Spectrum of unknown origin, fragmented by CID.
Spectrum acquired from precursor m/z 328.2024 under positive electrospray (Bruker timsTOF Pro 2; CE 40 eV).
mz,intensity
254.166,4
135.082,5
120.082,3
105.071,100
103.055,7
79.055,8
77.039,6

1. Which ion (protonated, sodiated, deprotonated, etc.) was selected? [M+H]+
2. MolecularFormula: C19H25N3O2
3. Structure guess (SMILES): COCc1cccc(Cn2nc(C)c(C3CCCC(=O)N3)c2C)c1
